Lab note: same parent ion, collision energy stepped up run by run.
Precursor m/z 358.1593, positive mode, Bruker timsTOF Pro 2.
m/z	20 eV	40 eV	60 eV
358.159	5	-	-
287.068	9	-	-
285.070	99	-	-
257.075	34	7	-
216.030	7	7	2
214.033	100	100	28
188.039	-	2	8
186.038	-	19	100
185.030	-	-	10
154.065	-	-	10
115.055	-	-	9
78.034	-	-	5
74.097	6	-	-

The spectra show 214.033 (C12H8NOS+) as the strongest signal at low energy, with 186.038 (C11H8NS+) taking its place at high energy.
Q: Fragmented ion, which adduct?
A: [M+H]+
Q: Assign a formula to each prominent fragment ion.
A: 285.070 C15H13N2O2S+; 257.075 C14H13N2OS+; 214.033 C12H8NOS+; 186.038 C11H8NS+
Q: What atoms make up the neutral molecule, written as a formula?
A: C19H23N3O2S
Q: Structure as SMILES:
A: CC(NC(=O)c1ccc(Sc2ccccn2)cc1)C(=O)NC(C)(C)C
